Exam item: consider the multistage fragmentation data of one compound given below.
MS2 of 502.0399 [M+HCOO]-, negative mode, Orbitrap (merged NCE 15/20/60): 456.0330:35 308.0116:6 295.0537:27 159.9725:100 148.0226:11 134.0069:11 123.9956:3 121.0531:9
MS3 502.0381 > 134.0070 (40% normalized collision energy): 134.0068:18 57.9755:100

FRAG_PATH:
C23H18Cl2N3O4S- -(C16H14Cl2N2O4)-> C7H4NS-
{"formula": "C22H17Cl2N3O2S", "smiles": "Cc1cc(OCc2nc3ccccc3s2)ccc1NC(=O)Nc1ccc(Cl)c(Cl)c1", "name": "diflapolin"}
